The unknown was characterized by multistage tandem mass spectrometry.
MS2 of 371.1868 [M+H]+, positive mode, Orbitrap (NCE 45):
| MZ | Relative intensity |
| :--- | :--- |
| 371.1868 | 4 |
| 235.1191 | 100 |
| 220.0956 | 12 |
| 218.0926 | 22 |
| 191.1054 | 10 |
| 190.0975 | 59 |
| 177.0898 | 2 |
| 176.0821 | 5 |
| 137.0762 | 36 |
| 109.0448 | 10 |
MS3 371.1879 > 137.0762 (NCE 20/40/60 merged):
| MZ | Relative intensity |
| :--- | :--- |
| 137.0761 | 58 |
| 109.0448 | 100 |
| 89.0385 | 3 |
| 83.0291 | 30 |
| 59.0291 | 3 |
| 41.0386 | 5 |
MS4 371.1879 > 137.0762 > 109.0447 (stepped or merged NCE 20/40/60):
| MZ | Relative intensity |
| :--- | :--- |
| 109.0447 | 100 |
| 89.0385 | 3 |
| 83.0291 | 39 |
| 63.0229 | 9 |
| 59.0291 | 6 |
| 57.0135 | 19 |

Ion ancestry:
C20H24FN4O2+ -(C11H14N4O2)-> C9H10F+ -(C2H4)-> C7H6F+
{"formula": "C20H23FN4O2", "smiles": "Cc1nc2c(c(C)c1CC(=O)NC(C)(C)c1ccc(F)cc1)c(=O)[nH]n2C"}
